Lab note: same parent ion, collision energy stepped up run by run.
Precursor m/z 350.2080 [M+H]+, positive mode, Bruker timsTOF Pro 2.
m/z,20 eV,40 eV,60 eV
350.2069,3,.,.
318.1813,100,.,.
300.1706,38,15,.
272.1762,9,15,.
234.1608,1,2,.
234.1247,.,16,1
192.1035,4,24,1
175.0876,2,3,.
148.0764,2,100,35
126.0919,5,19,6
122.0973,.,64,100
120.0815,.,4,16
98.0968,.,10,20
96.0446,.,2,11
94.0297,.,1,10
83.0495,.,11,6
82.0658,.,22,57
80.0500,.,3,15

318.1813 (C17H24N3O3+) rules the low-energy spectrum, and 122.0973 (C8H12N+) rules the high-energy one.
{"fragments": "318.1813 C17H24N3O3+, 300.1706 C17H22N3O2+, 272.1762 C16H22N3O+, 234.1247 C12H16N3O2+, 192.1035 C11H14NO2+, 148.0764 C9H10NO+, 126.0919 C7H12NO+, 122.0973 C8H12N+", "formula": "C18H27N3O4", "smiles": "C=CC(O)C(=O)N1CCC(Cc2nc(C3(OC)CCCC3)no2)CC1", "name": "2-hydroxy-1-(4-{[3-(1-methoxycyclopentyl)-1,2,4-oxadiazol-5-yl]methyl}piperidin-1-yl)but-3-en-1-one"}
